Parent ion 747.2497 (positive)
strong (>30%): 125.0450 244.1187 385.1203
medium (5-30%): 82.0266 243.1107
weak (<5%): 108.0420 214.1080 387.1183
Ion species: [2M+Na]+
Write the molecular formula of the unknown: C18H22N2O4S
Which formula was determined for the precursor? C36H44N4NaO8S2+
SMILES: Cc1ccc(N(CCC(=O)NCCO)S(=O)(=O)c2ccccc2)cc1
Instrument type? Bruker timsTOF Pro 2
Energy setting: 60 eV
Collision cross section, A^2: 265.9
